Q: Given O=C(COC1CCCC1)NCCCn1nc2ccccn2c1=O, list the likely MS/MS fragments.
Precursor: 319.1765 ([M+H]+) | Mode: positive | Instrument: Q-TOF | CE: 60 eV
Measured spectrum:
high (over 30%): 148.0511, 78.0346 | mid (5 to 30%): 116.0713, 148.0877, 176.0821, 88.0398, 136.0511, 93.0453, 120.0322, 105.0449, 133.0764, 121.0764
